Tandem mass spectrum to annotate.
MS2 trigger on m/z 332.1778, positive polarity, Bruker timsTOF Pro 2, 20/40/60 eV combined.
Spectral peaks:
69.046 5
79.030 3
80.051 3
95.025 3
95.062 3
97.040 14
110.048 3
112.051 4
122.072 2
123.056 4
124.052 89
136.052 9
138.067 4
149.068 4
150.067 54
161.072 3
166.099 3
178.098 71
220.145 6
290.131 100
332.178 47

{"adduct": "[M+H]+", "neutral_mass": "331.1696", "precursor_ion": "C18H23FN3O2+", "fragments": "290.131 C15H17FN3O2+; 69.046 C3H5N2+", "neutral_losses": "C3H6 (propene) to 290.131", "formula": "C18H22FN3O2", "rdbe": "9", "groups": "aniline nitrogen, benzene ring, piperidine, aryl fluoride", "smiles": "CC(C)Oc1nccnc1N1CCC(Oc2ccc(F)cc2)CC1"}
